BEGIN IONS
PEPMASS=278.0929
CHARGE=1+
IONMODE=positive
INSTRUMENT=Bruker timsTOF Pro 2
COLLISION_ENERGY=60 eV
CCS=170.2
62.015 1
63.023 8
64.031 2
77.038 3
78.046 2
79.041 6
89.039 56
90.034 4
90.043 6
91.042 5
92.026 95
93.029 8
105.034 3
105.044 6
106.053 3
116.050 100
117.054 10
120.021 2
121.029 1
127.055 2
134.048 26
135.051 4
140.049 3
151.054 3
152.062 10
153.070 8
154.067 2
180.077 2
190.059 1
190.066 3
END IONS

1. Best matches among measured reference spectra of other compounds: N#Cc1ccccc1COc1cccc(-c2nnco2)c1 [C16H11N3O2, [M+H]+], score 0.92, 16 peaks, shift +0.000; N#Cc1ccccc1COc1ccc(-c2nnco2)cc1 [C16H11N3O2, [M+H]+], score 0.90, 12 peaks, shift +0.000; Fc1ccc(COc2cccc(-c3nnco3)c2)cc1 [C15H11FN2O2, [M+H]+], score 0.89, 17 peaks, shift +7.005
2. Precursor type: [M+H]+
3. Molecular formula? C16H11N3O2
4. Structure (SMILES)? N#Cc1ccc(COc2cccc(-c3nnco3)c2)cc1
